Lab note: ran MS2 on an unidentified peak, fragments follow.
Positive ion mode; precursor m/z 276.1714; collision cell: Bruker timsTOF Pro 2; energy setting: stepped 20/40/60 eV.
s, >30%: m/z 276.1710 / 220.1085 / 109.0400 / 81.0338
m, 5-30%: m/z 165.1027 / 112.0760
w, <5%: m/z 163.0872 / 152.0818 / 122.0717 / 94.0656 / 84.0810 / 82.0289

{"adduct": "[M+H]+", "formula": "C15H21N3O2", "smiles": "c1(C(=O)N(C)Cc2ccoc2)cnn(C(C)(C)C)c1C"}
